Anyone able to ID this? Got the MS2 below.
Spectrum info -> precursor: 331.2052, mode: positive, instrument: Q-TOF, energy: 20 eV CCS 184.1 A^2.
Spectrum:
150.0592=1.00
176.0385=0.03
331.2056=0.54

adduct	[M+H]+
neutral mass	330.1977
precursor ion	C16H31N2O3S+
fragments	176.0385 C6H10NO3S+; 150.0592 C5H12NO2S+
formula	C16H30N2O3S
rdbe	3
groups	sulfone; urea; pyrrolidine
name	3-methanesulfonyl-N-{[4-(propan-2-yl)cyclohexyl]methyl}pyrrolidine-1-carboxamide
smiles	CC(C)C1CCC(CNC(=O)N2CCC(S(C)(=O)=O)C2)CC1
